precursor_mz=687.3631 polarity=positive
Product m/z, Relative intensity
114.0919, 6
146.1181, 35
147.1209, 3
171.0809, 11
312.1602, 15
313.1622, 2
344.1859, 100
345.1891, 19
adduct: [2M+H]+
formula: C20H25NO4
fragments: 344.1859 C20H26NO4+, 312.1602 C19H22NO3+, 171.0809 C12H11O+, 146.1181 C7H16NO2+, 114.0919 C6H12NO+
rdbe: 9
groups: amide, methoxy, benzene ring, pyrrolidine
smiles: COCC1CC(OC)CN1C(=O)Cc1cccc2ccc(OC)cc12
instrument: Bruker timsTOF Pro 2
collision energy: 20/40/60 eV combined
ccs: 250.1
